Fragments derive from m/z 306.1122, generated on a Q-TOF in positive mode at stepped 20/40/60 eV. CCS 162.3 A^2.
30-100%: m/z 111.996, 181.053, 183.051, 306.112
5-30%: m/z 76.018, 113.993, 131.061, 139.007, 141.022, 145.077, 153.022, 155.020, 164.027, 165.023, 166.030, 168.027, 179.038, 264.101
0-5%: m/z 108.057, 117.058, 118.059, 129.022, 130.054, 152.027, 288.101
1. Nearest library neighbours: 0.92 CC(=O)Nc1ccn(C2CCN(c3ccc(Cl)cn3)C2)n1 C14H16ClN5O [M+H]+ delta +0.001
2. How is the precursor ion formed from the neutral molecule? [M+H]+
3. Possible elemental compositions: C14H16ClN5O (+1.9 ppm), C14H15F4NO2 (+3.4 ppm), C7H12F5N7O (+8.4 ppm); 49 CHNOPSFCl formulas within 10 ppm
4. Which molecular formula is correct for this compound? C14H16ClN5O
5. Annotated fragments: 264.101 C12H15ClN5+, 181.053 C9H10ClN2+, 179.038 C9H8ClN2+, 165.023 C8H6ClN2+, 153.022 C7H6ClN2+, 141.022 C6H6ClN2+, 139.007 C6H4ClN2+, 111.996 C5H3ClN+
6. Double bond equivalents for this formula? 9
7. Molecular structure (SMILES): CC(=O)Nc1ccn(C2CCN(c3ncccc3Cl)C2)n1
